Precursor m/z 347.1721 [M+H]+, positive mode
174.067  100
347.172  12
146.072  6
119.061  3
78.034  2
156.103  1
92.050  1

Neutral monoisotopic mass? 346.1641. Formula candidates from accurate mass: C17H22N4O4 (+2.1 ppm), C15H30ClF2O2P (+2.4 ppm), C10H27N4O7P (+8.9 ppm); 54 CHNOPSFCl formulas within 10 ppm. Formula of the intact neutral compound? C17H22N4O4. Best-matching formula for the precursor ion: C17H23N4O4+. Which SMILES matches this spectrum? COCC1(C(=O)O)CCCN(C(=O)c2cnn3c(C)cc(C)nc23)C1. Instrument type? Bruker timsTOF Pro 2. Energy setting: stepped 20/40/60 eV. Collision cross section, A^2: 178.5.
